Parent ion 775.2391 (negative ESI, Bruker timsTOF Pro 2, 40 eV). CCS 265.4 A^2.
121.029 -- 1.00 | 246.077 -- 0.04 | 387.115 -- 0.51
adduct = [2M-H]-
neutral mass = 388.1235
formula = C20H18F2N2O4
fragments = 246.077 C13H12NO4-; 121.029 C7H5O2-
smiles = O=C(C1CC(=O)N(c2c(F)cccc2F)C1)N1CCOc2cc(O)ccc2C1
